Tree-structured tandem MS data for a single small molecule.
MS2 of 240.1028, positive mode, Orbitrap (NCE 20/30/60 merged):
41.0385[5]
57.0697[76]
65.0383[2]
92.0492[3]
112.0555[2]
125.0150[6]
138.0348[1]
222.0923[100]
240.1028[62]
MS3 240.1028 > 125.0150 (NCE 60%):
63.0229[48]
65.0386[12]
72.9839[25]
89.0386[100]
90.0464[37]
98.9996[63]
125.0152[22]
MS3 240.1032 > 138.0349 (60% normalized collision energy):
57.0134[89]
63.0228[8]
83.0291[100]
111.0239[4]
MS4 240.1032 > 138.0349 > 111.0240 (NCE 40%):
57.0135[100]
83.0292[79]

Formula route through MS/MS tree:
C12H15FNO3+ -(C5H10O2)-> C7H5FNO+ -(CHN)-> C6H4FO+
Q: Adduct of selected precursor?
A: [M+H]+
Q: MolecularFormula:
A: C12H14FNO3
Q: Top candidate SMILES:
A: CC(C)(C)C(=O)Nc1ccc(F)c(C(=O)O)c1
